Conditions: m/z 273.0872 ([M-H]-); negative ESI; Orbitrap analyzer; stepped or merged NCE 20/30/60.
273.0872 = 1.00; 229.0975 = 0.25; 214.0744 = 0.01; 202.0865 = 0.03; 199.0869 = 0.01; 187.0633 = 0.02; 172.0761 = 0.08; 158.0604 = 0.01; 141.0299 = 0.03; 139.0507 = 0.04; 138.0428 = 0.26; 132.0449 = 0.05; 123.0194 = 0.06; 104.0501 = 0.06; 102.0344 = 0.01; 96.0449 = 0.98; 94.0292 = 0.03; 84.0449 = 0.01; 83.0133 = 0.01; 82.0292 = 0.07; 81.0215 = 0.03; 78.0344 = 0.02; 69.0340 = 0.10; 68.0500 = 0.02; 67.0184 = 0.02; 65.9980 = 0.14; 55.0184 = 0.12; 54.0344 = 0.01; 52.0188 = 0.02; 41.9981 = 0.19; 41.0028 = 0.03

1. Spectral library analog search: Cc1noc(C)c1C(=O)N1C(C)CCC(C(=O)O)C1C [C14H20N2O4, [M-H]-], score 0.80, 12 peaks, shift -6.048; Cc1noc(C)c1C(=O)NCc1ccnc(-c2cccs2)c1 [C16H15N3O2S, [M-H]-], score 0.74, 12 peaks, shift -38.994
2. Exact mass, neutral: 274.0954
3. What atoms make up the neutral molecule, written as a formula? C14H14N2O4
4. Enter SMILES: C(NC(=O)c1c(C)noc1C)c1cccc(C(=O)O)c1
